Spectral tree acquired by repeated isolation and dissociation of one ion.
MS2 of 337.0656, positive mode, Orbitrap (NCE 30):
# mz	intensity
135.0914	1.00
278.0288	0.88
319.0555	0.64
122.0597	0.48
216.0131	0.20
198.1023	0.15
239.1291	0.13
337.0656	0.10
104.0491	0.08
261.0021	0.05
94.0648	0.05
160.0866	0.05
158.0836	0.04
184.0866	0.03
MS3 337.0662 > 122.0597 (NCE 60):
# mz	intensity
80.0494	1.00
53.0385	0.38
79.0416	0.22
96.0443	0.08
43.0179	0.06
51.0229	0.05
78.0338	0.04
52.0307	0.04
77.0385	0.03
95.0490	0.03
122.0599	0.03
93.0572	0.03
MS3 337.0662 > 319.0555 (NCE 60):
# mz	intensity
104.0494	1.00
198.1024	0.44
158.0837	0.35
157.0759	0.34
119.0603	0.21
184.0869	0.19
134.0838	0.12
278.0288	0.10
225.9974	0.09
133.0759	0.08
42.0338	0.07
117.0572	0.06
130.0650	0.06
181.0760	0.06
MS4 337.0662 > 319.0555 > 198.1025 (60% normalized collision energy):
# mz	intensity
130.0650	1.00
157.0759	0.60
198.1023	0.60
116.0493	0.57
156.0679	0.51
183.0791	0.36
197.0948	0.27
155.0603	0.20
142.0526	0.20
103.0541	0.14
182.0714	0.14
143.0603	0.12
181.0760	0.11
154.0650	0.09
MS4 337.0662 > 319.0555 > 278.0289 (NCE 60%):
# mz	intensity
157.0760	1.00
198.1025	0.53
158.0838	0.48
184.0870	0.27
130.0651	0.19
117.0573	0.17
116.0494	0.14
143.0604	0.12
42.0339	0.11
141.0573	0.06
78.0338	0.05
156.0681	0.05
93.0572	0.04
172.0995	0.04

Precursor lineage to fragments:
C14H18BrN4O+ -(C7H10BrN3)-> C7H8NO+
C14H18BrN4O+ -(H2O)-> C14H16BrN4+ -(C2H3N)-> C12H13BrN3+
1. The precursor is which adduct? [M+H]+
2. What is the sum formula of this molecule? C14H17BrN4O
3. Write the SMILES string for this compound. Cc1nc(C)c(Br)c(N(C)CC(O)c2cccnc2)n1
